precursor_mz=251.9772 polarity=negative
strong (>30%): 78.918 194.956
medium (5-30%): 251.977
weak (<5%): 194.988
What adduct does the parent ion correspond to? [M-H]-
Which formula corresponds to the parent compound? C9H8BrN3O
Q: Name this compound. 5-bromo-N-methyl-1H-indazole-3-carboxamide
Which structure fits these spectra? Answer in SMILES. c12cc(Br)ccc1[nH]nc2C(=O)NC
MS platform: Orbitrap ID-X
Energy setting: NCE 30%
